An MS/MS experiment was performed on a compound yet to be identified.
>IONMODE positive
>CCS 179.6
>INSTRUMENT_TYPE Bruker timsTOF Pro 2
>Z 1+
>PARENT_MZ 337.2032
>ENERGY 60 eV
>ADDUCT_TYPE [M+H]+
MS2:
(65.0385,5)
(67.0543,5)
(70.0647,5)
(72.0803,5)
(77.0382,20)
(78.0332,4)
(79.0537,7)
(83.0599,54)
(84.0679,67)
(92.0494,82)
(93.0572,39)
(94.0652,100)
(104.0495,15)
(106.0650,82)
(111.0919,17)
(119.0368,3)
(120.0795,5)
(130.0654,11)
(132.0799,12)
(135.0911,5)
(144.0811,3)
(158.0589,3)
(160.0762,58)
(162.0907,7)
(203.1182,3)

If [M+H]+ is correct, the neutral compound is 337.2032 - 1.0073 = 336.1959 Da.
Tolerance 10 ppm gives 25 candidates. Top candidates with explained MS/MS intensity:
C17H25FN4O2 -0.7 ppm, 97%
C18H29N2O2P -2.2 ppm, 95%
C20H24N4O +2.7 ppm, 96%
C19H29ClN2O -2.7 ppm, 95%
C17H28N4OS -7.3 ppm, 96%
Tied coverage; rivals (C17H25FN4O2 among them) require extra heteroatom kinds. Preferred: C20H24N4O, +2.7 ppm, RDBE 11.
Candidate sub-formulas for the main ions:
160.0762 C10H10NO+, loss of C10H15N3
106.0650 C7H8N+, loss of C13H17N3O
94.0652 C6H8N+, loss of C14H17N3O
92.0494 C6H6N+, loss of C14H19N3O
84.0679 C4H8N2+, loss of C16H17N2O
Product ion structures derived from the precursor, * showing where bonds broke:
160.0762 *C1CCN(c2ccccc2)C1=O
106.0650 *CN(*)c1ccccc1
94.0652 *Cc1cccnc1
92.0494 *Cc1cccnc1
Compound: c1(CN2CCN(C3CCN(c4ccccc4)C3=O)CC2)cccnc1; Formula: C20H24N4O
